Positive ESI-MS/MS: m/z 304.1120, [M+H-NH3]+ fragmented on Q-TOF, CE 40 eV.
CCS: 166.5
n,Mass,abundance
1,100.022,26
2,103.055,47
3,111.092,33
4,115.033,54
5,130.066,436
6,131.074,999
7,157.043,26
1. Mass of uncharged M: 320.1307
2. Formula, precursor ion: C15H18N3O2S+
3. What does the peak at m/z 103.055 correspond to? C8H7+
4. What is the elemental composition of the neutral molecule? C15H20N4O2S
5. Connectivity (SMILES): n1c(S(=O)(=O)NC2Cc3ccccc3C2N)cn(CC)c1C
